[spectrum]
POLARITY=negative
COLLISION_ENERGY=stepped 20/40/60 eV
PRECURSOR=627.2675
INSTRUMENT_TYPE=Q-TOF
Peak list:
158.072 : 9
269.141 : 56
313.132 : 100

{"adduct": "[2M-H]-", "formula": "C16H18N4O3", "fragments": "313.132 C16H17N4O3-; 269.141 C15H17N4O-; 158.072 C9H8N3-", "smiles": "C(=O)(c1ccc(-c2nnc(C)[nH]2)cc1)N1CCCC(C(=O)O)C1"}
